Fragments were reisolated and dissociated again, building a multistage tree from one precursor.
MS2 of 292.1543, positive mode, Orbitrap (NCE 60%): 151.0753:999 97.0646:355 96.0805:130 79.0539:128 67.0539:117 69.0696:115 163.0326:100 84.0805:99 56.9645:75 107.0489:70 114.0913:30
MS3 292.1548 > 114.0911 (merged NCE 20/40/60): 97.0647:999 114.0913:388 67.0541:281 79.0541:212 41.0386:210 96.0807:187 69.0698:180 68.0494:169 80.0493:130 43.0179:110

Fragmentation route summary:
C16H22NO4+ -(C10H10O3)-> C6H12NO+
1. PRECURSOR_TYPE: [M+H-H2O]+
2. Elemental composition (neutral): C16H23NO5
3. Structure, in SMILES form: C(C(=O)NCC1(O)CCOCC1)c1ccc(OC)c(OC)c1
